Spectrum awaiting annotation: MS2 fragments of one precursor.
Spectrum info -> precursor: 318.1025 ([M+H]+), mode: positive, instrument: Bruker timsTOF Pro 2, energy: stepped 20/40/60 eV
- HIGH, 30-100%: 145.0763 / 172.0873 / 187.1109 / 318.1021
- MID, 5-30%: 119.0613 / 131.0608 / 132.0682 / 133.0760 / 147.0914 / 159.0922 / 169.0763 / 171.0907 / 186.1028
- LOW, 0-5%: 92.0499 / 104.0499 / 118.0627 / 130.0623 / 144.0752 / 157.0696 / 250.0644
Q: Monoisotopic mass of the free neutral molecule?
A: 317.0946
Q: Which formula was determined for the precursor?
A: C14H16N5O2S+
Q: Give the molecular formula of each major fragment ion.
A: 186.1028 C11H12N3+, 172.0873 C10H10N3+, 169.0763 C11H9N2+
Q: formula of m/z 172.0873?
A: C10H10N3+
Q: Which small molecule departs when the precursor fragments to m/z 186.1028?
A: C3H4N2O2S
Q: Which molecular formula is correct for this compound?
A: C14H15N5O2S
Q: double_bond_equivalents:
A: 10
Q: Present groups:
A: aniline nitrogen; sulfonamide; benzene ring; pyrazole
Q: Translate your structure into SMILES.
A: Cc1cc(C)n(-c2ccccc2NS(=O)(=O)c2cn[nH]c2)n1
Q: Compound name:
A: N-[2-(3,5-dimethyl-1H-pyrazol-1-yl)phenyl]-1H-pyrazole-4-sulfonamide
